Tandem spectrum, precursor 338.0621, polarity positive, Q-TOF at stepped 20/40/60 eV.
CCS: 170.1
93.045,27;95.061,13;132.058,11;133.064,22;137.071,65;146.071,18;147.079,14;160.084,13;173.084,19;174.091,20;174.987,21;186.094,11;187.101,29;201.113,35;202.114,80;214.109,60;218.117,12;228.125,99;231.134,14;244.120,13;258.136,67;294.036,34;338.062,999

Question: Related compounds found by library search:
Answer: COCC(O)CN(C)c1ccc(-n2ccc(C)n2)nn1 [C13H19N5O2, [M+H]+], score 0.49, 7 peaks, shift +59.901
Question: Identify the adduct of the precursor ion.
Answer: [M+H]+
Question: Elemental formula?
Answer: C13H16BrN5O
Question: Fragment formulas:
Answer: 258.136 C13H16N5O+, 228.125 C12H14N5+, 214.109 C11H12N5+
Question: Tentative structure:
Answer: Cc1nn(-c2cc(N3CCOCC3)ncn2)c(C)c1Br
